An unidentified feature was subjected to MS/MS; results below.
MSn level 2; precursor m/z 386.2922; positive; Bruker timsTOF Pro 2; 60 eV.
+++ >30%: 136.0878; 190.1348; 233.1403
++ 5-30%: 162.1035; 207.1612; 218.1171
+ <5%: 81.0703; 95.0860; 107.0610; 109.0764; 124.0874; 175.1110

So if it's [M+H]+, the molecule itself is 386.2922 - 1.0073 = 385.2849 Da.
Q: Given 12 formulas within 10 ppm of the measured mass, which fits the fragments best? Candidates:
C22H35N5O +2.0 ppm, 100%
C20H40N3O2P -2.3 ppm, 76%
C22H40FNOS +9.0 ppm, 95%
The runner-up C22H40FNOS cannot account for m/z 218.1171, which C22H35N5O explains as C11H14N4O+.
Top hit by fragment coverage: C22H35N5O [+2.0 ppm, RDBE 8]
Peak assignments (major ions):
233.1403 C12H17N4O+, loss of C10H19N
207.1612 C11H19N4+, loss of C11H17NO
190.1348 C11H16N3+, loss of C11H20N2O
162.1035 C9H12N3+, loss of C13H24N2O
136.0878 C7H10N3+, loss of C15H26N2O
Putative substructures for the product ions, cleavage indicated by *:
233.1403 *C(=O)NC1CCN(c2cc(CC)ncn2)CC1
207.1612 *NC1CCN(c2cc(CC)ncn2)CC1
190.1348 *C1CCN(c2cc(CC)ncn2)CC1
The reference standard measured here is 1-[1-(6-ethylpyrimidin-4-yl)piperidin-4-yl]-3-{spiro[4.5]decan-6-yl}urea, C22H35N5O, CCc1cc(N2CCC(NC(=O)NC3CCCCC34CCCC4)CC2)ncn1.
